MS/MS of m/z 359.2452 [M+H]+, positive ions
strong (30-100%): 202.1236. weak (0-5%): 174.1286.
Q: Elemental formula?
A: C20H30N4O2
Q: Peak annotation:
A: 202.1236 C13H16NO+
Q: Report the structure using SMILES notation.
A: CNC(=O)NC1CCN(C(=O)c2ccc(N3CCCCCC3)cc2)CC1
Q: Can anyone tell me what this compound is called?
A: 1-{1-[4-(azepan-1-yl)benzoyl]piperidin-4-yl}-3-methylurea
Q: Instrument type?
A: Bruker timsTOF Pro 2
Q: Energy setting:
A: 40 eV
Q: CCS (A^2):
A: 197.1
